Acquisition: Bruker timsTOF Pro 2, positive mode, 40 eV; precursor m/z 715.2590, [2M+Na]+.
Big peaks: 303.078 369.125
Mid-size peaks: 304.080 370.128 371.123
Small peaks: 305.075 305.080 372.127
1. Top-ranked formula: C18H22N2O3S
2. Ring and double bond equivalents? 9
